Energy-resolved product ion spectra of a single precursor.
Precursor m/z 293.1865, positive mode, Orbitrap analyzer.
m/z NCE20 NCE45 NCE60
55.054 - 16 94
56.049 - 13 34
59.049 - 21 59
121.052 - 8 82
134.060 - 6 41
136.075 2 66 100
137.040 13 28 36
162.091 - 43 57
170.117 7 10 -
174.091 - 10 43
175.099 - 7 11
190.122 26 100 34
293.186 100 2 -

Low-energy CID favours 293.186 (C16H25N2O3+), whereas high-energy CID favours 136.075 (C8H10NO+).
- So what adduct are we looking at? [M+H]+
- Composition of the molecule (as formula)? C16H24N2O3
- Resolved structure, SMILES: COc1ccccc1N1CCC(NC(=O)C(C)OC)CC1
